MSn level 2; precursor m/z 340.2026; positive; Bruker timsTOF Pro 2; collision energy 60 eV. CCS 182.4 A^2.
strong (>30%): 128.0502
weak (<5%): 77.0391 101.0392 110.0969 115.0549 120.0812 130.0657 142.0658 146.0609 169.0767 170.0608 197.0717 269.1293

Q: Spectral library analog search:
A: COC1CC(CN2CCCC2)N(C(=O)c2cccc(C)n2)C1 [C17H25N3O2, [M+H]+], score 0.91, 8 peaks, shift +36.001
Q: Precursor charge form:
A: [M+H]+
Q: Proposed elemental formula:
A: C20H25N3O2
Q: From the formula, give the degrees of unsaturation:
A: 10
Q: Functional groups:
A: amide; methoxy; tertiary amine; benzene ring; pyridine; pyrrolidine
Q: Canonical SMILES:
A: COC1CC(CN2CCCC2)N(C(=O)c2nccc3ccccc23)C1
